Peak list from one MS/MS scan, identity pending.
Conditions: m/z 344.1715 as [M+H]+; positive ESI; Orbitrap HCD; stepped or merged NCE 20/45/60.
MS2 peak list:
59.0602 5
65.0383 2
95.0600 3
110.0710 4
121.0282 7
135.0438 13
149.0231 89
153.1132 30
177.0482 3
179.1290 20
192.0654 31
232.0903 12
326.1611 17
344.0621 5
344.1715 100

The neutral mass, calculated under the [M+H]+ assumption, is 344.1715 - 1.0073 = 343.1642 Da.
For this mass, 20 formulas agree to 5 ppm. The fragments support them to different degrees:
C15H23F2N5S 0.0 ppm, 85%
C17H21N5O3 -0.6 ppm, 94%
C14H22FN5O4 -4.0 ppm, 94%
Equal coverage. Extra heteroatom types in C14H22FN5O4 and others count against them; C17H21N5O3 stands (-0.6 ppm, RDBE 10).
Candidate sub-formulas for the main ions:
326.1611 C17H20N5O2+, loss of water (H2O)
192.0654 C10H10NO3+, loss of C7H12N4
179.1290 C9H15N4+, loss of C8H7NO3
153.1132 C7H13N4+, loss of C10H9NO3
149.0231 C8H5O3+, loss of C9H17N5
135.0438 C8H7O2+, loss of C9H15N5O
121.0282 C7H5O2+, loss of C10H17N5O
Product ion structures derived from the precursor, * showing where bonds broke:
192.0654 *CCNC(=O)c1ccc2c(c1)OCO2
179.1290 *CCNc1cc(NCC)nc(C)n1
153.1132 *Nc1cc(NCC)nc(C)n1
149.0231 *C(=O)c1ccc2c(c1)OCO2
Hence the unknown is CCNc1cc(NCCNC(=O)c2ccc3c(c2)OCO3)nc(C)n1, corresponding to C17H21N5O3.
